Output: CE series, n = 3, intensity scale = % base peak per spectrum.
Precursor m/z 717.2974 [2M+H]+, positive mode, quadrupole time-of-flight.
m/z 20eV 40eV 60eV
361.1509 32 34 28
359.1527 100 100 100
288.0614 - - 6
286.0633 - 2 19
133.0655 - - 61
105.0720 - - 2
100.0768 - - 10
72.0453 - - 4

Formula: C20H23ClN2O2
Smiles: CCN(CC)C(=O)c1ccc(NC(=O)c2cccc(C)c2C)cc1Cl
Name: 2-chloro-4-(2,3-dimethylbenzamido)-N,N-diethylbenzamide
